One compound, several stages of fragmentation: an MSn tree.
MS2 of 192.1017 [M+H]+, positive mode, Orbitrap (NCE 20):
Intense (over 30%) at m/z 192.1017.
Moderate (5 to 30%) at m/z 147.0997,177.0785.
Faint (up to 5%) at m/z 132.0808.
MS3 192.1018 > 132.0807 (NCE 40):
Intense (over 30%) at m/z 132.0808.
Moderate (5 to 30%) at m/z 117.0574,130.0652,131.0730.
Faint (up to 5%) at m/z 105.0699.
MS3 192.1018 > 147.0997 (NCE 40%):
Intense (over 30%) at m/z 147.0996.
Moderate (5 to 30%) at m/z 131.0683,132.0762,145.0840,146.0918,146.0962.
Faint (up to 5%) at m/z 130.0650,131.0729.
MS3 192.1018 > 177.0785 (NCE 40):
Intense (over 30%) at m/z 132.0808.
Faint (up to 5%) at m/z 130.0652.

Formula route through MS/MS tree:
C11H14NO2+ -(C2H4O2)-> C9H10N+
C11H14NO2+ -(CH3)-> C10H11NO2+
{"formula": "C11H13NO2", "smiles": "OC(=O)Cc1ccc2c(c1)CCN2C", "name": "2-(1-methyl-2,3-dihydro-1H-indol-5-yl)acetic acid"}
